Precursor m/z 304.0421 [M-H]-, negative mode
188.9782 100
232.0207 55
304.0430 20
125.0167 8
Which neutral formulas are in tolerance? C11H8FN7OS (-0.4 ppm), C12H16ClNO4S (+1.7 ppm), C14H7N7S (+3.3 ppm), C8H14F3N3O2S2 (+4.7 ppm), C11H11N7S2 (-7.7 ppm); 63 CHNOPSFCl formulas within 10 ppm
Determine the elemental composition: C12H16ClNO4S
Fragment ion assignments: 232.0207 C9H11ClNO2S-, 188.9782 C7H6ClO2S-, 125.0167 C7H6Cl-
Canonical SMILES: CCN(C(C)C(=O)O)S(=O)(=O)c1ccc(Cl)c(C)c1
Instrument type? Bruker timsTOF Pro 2
Collision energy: 20 eV
CCS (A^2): 165.1
